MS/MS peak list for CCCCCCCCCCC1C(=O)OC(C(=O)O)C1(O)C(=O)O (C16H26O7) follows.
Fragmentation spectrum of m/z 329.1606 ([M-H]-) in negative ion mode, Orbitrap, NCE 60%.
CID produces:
strong (>30%): 57.0342 125.9956 69.0343 41.0030
medium (5-30%): 72.9928 183.1749 195.1749 98.0006 181.1594 193.1589 75.0084 82.0057
